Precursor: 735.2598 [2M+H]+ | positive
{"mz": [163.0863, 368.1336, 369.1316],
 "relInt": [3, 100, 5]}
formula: C16H16F3N5O2
smiles: Cc1cc(NCC(O)COc2cccc(C(F)(F)F)c2)n2ncnc2n1
instrument: Bruker timsTOF Pro 2
collision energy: stepped 20/40/60 eV
ccs: 263.9
